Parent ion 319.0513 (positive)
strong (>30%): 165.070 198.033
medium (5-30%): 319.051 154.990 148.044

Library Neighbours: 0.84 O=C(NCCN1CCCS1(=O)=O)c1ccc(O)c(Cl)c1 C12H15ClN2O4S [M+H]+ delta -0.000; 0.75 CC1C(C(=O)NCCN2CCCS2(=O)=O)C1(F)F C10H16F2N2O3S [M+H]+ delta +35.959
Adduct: [M+H]+
Neutral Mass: 318.0441
Formula: C12H15ClN2O4S
Precursor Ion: C12H16ClN2O4S+
Fragments: 198.033 C9H9ClNO2+, 165.070 C5H13N2O2S+, 148.044 C5H10NO2S+
Smiles: O=C(NCCN1CCCS1(=O)=O)c1cc(Cl)ccc1O
Instrument: Bruker timsTOF Pro 2
Collision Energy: 20 eV
Ccs: 166.8
